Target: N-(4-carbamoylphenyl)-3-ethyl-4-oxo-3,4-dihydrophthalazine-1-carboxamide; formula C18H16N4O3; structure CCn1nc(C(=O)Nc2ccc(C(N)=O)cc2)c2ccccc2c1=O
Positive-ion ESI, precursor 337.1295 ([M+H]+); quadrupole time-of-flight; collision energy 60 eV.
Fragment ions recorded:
75.0231	0.069 (C6H3+)
80.0494	0.023
90.0339	0.303 (C6H4N+)
93.0337	0.021
102.0340	0.785 (C7H4N+)
103.0181	0.067 (C7H3O+)
107.0606	0.102 (C6H7N2+)
117.0449	0.173 (C7H5N2+)
120.0443	0.029 (C7H6NO+)
121.0287	0.022
130.0292	1.000 (C8H4NO+)
145.0402	0.305 (C8H5N2O+)
146.0243	0.067 (C8H4NO2+)
173.0721	0.038 (C10H9N2O+)
CCS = 189.0
